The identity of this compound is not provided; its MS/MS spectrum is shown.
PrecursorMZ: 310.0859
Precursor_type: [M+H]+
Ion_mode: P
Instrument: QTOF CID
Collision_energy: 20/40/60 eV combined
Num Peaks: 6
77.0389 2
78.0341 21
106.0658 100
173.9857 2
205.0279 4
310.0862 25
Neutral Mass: 309.0783
Precursor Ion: C13H16N3O4S+
Fragments: 205.0279 C6H9N2O4S+; 106.0658 C7H8N+; 78.0341 C5H4N+
Formula: C13H15N3O4S
Rdbe: 8
Groups: amide, sulfonamide, pyridine, furan
Name: 5-(methylsulfamoyl)-N-[1-(pyridin-2-yl)ethyl]furan-2-carboxamide
Smiles: CNS(=O)(=O)c1ccc(C(=O)NC(C)c2ccccn2)o1
